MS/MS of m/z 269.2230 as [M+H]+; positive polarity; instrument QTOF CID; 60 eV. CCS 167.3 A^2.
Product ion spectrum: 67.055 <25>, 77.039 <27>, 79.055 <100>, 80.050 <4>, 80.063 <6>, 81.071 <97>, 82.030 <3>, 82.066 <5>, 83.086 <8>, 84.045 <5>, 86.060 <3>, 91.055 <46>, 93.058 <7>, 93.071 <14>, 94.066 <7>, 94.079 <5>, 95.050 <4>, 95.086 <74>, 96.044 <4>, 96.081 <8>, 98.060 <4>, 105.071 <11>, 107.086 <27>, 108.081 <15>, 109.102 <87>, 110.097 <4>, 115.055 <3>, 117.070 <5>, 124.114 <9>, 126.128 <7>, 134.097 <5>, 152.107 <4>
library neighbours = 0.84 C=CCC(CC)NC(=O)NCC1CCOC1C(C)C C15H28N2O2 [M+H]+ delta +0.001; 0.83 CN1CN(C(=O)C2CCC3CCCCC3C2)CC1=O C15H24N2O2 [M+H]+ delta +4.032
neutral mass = 268.2151
candidate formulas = C15H28N2O2 (+2.4 ppm), C8H25FN8O (+8.2 ppm)
formula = C15H28N2O2
smiles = COCC(NC(=O)N1CC2CCCCC2C1)C(C)C
